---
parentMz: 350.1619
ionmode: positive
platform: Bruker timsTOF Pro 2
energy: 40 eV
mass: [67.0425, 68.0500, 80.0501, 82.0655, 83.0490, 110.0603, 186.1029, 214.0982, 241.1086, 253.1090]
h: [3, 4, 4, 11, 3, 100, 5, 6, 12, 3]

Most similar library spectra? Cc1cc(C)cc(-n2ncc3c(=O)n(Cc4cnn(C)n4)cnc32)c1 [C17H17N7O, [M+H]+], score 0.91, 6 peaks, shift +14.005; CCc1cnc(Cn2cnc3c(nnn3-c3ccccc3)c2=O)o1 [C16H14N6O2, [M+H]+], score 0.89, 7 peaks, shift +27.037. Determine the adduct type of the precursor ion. [M+H]+. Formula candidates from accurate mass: C19H19N5O2 (+2.1 ppm), C16H23ClF3N3 (+3.9 ppm), C13H27ClF3N3S (-5.8 ppm), C16H20F5N3 (-8.9 ppm), C10H26F2N5O2PS (+9.5 ppm); 55 CHNOPSFCl formulas within 10 ppm. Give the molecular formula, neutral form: C19H19N5O2. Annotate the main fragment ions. 241.1086 C13H13N4O+, 110.0603 C6H8NO+, 82.0655 C5H8N+, 80.0501 C5H6N+, 68.0500 C4H6N+. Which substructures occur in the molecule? benzene ring; pyrazole; pyrimidine. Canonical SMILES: c1(-n2ncc3c(=O)n(Cc4ncc(CC)o4)cnc32)cc(C)cc(C)c1.
